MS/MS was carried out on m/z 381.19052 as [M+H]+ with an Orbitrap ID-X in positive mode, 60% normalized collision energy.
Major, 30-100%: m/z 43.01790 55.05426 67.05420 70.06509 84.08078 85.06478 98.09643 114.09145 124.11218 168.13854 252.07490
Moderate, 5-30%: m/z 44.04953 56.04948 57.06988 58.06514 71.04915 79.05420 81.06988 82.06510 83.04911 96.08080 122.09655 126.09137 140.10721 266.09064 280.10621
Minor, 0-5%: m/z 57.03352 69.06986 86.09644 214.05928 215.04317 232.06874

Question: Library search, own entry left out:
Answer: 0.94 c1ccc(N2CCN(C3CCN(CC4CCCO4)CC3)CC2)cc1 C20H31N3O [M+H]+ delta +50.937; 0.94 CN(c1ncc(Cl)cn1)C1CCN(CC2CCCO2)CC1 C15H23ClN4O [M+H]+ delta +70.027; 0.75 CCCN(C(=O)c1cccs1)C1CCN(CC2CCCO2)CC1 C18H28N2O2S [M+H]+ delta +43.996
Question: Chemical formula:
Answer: C19H23F3N4O
Question: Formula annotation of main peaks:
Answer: 168.13854 C10H18NO+; 124.11218 C8H14N+; 98.09643 C6H12N+; 84.08078 C5H10N+; 70.06509 C4H8N+; 67.05420 C5H7+; 55.05426 C4H7+; 43.01790 C2H3O+
Question: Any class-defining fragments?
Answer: 84.08078 = tetrahydropyridinium (piperidine type)
Question: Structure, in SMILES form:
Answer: FC(F)(F)c1nc(NC2CCN(CC3CCCO3)CC2)c2ccccc2n1
